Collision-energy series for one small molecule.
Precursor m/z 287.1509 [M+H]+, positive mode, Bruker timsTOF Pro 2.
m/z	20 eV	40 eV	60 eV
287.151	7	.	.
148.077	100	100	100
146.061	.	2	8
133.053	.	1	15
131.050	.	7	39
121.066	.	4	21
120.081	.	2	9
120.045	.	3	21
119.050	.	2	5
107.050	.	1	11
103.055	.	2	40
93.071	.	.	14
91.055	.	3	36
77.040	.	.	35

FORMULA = C15H18N4O2
SMILES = CCn1cc(NC(=O)C2NCCOc3ccccc32)cn1
NAME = N-(1-ethyl-1H-pyrazol-4-yl)-2,3,4,5-tetrahydro-1,4-benzoxazepine-5-carboxamide
